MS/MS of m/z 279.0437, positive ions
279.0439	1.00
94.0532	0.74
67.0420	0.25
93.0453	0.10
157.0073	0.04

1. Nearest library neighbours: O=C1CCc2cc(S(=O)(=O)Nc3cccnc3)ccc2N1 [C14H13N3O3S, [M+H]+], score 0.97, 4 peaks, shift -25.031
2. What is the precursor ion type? [M+H]+
3. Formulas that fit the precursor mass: C12H10N2O4S (+1.1 ppm), C8H9F2N4O3P (-5.8 ppm), C12H7FN2O5 (+9.1 ppm); 58 CHNOPSFCl formulas within 10 ppm
4. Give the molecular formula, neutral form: C12H10N2O4S
5. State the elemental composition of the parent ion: C12H11N2O4S+
6. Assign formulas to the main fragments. 157.0073 C5H5N2O2S+; 94.0532 C5H6N2+; 93.0453 C5H5N2+
7. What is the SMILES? O=S(=O)(Nc1cccnc1)c1ccc2c(c1)OCO2
8. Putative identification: N-(pyridin-3-yl)-1,3-dioxaindane-5-sulfonamide
9. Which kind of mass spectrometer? Bruker timsTOF Pro 2
10. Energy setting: 20/40/60 eV combined
11. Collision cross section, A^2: 162.4
